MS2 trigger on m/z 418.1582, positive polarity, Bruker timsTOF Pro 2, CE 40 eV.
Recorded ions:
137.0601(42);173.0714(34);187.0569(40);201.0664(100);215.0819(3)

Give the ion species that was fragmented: [M+H]+
Molecular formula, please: C21H21F2N3O4
What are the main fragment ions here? 201.0664 C11H9N2O2+, 187.0569 C9H9F2O2+, 173.0714 C10H9N2O+, 137.0601 C8H9O2+
What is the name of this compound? N-{[4-(difluoromethoxy)-3-methoxyphenyl]methyl}-N-methyl-3-(4-oxo-3,4-dihydroquinazolin-2-yl)propanamide
Which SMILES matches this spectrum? O(c1ccc(CN(C)C(=O)CCc2nc3ccccc3c(=O)[nH]2)cc1OC)C(F)F
